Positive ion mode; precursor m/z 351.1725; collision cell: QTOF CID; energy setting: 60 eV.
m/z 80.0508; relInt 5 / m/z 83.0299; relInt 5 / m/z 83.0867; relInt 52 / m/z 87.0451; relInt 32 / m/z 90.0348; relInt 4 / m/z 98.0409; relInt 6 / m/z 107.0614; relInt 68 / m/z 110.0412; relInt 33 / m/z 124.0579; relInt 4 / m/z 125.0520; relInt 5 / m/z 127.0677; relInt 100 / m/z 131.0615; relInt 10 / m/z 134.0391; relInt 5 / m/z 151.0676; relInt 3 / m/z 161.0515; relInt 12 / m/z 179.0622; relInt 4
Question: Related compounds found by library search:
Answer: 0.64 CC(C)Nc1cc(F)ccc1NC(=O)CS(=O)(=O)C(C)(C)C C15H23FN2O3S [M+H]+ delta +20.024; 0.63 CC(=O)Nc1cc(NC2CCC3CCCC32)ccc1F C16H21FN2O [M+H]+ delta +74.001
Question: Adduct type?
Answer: [M+H]+
Question: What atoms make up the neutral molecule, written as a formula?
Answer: C18H23FN2O4
Question: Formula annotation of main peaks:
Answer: 127.0677 C6H8FN2+, 110.0412 C6H5FN+, 83.0867 C6H11+
Question: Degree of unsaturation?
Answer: 8
Question: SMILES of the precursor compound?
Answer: O=C(Nc1cc(NC(=O)C2COCCO2)ccc1F)C1CCCCC1
